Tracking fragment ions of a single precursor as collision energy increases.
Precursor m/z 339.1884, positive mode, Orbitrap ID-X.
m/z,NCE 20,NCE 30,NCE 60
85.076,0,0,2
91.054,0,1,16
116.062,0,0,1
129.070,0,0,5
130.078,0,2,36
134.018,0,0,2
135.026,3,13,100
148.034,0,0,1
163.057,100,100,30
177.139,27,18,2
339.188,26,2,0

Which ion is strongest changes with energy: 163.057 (C10H11S+) at the low end, 135.026 (C8H7S+) at the high end.
Ion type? [M+H]+
Exercise: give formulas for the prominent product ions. 177.139 C11H17N2+, 163.057 C10H11S+, 135.026 C8H7S+, 130.078 C10H10+, 91.054 C7H7+
Molecular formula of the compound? C21H26N2S
Can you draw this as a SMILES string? c1ccc(CN2CCN(C3CCCSc4ccccc43)CC2)cc1
